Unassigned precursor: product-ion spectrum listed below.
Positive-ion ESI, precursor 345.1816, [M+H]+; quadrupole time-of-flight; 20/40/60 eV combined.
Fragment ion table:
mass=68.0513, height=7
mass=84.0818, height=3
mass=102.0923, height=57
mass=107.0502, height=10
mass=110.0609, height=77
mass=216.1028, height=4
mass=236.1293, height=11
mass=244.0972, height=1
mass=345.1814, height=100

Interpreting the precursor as [M+H]+ gives M = 345.1816 - 1.0073, i.e. 344.1743 Da.
Against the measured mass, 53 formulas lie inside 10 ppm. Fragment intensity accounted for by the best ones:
C19H24N2O4 +2.1 ppm, 96%
C14H25ClN6O2 +4.6 ppm, 96%
C13H25N6O3P +5.1 ppm, 96%
Equal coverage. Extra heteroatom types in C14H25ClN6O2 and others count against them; C19H24N2O4 stands (+2.1 ppm, RDBE 9).
Fragment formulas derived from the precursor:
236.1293 C13H18NO3+, loss of C6H7NO
216.1028 C13H14NO2+, loss of C6H11NO2
110.0609 C6H8NO+, loss of C13H17NO3
107.0502 C7H7O+, loss of C12H18N2O3; hydroxybenzyl
102.0923 C5H12NO+, loss of C14H13NO3
84.0818 C5H10N+, loss of C14H15NO4
68.0513 C4H6N+, loss of C15H19NO4
Result: 2-{4-[(3,5-dimethyl-1,2-oxazol-4-yl)methoxy]phenyl}-1-(2-methylmorpholin-4-yl)ethan-1-one | C19H24N2O4 | Cc1noc(C)c1COc1ccc(CC(=O)N2CCOC(C)C2)cc1
